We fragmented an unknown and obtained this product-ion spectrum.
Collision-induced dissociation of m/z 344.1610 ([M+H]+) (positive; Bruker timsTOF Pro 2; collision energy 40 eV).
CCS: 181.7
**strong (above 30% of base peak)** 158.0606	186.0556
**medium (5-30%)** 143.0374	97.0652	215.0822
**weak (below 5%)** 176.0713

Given [M+H]+, one obtains M = 344.1610 - 1.0073 = 343.1537 Da.
With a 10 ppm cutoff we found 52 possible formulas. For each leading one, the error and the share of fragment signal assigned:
C9H23FN7O4P +1.2 ppm, 100%
C18H21N3O4 +1.5 ppm, 100%
C9H26N7O3PS -5.3 ppm, 100%
Fragment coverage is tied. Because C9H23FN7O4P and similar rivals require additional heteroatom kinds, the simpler C18H21N3O4 is chosen (+1.5 ppm; RDBE 10).
Consistent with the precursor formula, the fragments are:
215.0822 C12H11N2O2+, loss of C6H11NO2
186.0556 C11H8NO2+, loss of C7H14N2O2
158.0606 C10H8NO+, loss of C8H14N2O3
143.0374 C9H5NO+, loss of C9H17N2O3
97.0652 C6H9O+, loss of C12H13N3O3
Explained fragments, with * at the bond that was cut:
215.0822 *CNC(=O)c1cc2ccccc2c(OC)n1
186.0556 *C(=O)c1cc2ccccc2c(OC)n1
158.0606 *c1cc2ccccc2c(OC)n1
143.0374 *Oc1nc(*)cc2ccccc12
Structure: COc1nc(C(=O)NCC2(C(N)=O)CCOCC2)cc2ccccc12 (C18H21N3O4).
